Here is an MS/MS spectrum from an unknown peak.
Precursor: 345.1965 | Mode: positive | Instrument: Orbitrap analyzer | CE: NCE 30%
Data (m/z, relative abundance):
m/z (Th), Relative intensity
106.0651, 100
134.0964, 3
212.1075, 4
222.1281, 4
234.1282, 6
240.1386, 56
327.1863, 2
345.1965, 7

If [M+H]+ is correct, the neutral compound is 345.1965 - 1.0073 = 344.1892 Da.
Note: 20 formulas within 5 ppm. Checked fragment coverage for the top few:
C15H26ClFN6 +0.2 ppm, 96%
C23H24N2O +1.0 ppm, 100%
C13H22F2N8O +2.2 ppm, 100%
C20H25FN2O2 -2.3 ppm, 97%
C15H28N4O3S +2.9 ppm, 98%
Coverage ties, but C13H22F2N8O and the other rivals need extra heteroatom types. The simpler C23H24N2O is right (+1.0 ppm; RDBE 13).
Can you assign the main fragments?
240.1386 C16H18NO+, loss of C7H7N
234.1282 C17H16N+, loss of C6H9NO
222.1281 C16H16N+, loss of C7H9NO
106.0651 C7H8N+, loss of C16H17NO
Taken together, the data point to c1cccc(C(=O)C(C)(CCc2ccccn2)CCc2ccccn2)c1 (C23H24N2O).
